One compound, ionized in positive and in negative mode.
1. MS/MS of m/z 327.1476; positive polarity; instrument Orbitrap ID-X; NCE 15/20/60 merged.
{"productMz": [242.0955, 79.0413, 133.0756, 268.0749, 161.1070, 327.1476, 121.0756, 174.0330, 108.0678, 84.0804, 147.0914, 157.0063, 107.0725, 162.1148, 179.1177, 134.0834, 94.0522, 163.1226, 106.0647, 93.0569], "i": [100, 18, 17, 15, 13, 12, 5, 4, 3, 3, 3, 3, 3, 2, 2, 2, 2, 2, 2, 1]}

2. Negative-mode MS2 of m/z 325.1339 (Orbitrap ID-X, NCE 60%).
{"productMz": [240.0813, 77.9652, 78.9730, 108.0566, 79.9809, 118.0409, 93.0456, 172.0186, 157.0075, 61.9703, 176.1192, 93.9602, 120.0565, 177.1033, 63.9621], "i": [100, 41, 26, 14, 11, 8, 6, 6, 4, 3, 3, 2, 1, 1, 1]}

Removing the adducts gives 326.1403 from 327.1476 as [M+H]+; 326.1412 from 325.1339 as [M-H]-.
- Anyone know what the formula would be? C14H22N4O3S
- Fragment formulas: from the [M+H]+ precursor, 268.0749 C11H14N3O3S+; 242.0955 C10H16N3O2S+; 161.1070 C10H13N2+; 133.0756 C8H9N2+; 79.0413 C5H5N+
- Candidate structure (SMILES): CC(C)NC(=O)NS(=O)(=O)c1cnccc1N1CCCCC1
